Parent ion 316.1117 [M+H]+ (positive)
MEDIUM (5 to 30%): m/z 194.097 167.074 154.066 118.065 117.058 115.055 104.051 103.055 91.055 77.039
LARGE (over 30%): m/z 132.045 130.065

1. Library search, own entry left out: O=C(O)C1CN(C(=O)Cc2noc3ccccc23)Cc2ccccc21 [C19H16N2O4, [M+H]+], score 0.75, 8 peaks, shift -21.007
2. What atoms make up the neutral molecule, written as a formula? C16H17N3O2S
3. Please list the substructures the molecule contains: amide; methoxy; benzene ring
4. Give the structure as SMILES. COC1Cc2ccccc2N(C(=O)c2snnc2C2CC2)C1
5. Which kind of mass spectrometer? Bruker timsTOF Pro 2
6. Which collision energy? 60 eV
7. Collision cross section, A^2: 166.8
